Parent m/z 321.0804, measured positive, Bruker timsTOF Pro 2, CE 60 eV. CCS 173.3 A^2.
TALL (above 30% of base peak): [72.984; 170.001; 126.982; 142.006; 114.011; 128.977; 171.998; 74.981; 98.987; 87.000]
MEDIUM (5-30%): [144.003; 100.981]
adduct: [M+H]+
candidate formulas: C16H14ClFN2O2 (+1.1 ppm), C16H16O5S (+4.0 ppm), C11H17ClN4O3S (+6.7 ppm), C10H17N4O4PS (+7.2 ppm), C11H14F2N4O3S (-7.3 ppm); 75 CHNOPSFCl formulas within 10 ppm
formula: C16H14ClFN2O2
fragments: 170.001 C7H5ClNO2+; 142.006 C6H5ClNO+; 126.982 C5H2ClNO+; 114.011 C5H5ClN+
rdbe: 10
smiles: COc1ncc(C(=O)N2CCC2c2cccc(F)c2)cc1Cl
name: 3-chloro-5-[2-(3-fluorophenyl)azetidine-1-carbonyl]-2-methoxypyridine
